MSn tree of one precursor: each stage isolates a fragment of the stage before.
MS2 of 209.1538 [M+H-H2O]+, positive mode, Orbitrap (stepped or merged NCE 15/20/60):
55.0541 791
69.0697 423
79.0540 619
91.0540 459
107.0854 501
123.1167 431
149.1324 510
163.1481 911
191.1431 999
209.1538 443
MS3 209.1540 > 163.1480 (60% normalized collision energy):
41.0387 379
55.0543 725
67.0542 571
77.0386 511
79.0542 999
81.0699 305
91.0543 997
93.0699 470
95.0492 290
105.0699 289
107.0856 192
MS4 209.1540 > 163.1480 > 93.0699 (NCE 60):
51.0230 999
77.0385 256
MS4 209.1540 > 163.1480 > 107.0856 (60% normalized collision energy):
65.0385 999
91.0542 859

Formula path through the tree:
C13H21O2+ -(CH2O2)-> C12H19+ -(C5H10)-> C7H9+
C13H21O2+ -(CH2O2)-> C12H19+ -(C4H8)-> C8H11+
- Determine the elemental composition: C13H22O3
- Identify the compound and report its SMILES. CCC(C)(O)CCCCCC1C=CC(=O)O1
- So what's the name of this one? (2S)-2-(6-hydroxy-6-methyloctyl)-2H-furan-5-one
